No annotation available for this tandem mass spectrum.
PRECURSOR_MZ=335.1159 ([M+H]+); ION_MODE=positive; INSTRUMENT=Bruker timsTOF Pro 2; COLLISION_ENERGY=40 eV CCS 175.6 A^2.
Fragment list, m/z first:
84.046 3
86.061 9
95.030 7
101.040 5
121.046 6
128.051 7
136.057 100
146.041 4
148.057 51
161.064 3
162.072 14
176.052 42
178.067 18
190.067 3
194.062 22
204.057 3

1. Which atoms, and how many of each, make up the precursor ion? C15H16FN4O4+
2. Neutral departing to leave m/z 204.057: C5H9NO3
3. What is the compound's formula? C15H15FN4O4
4. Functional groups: carboxylic acid, amide, benzene ring, morpholine, aryl fluoride
5. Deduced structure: Cc1c(C(=O)N2CCOCC2C(=O)O)nnn1-c1ccc(F)cc1
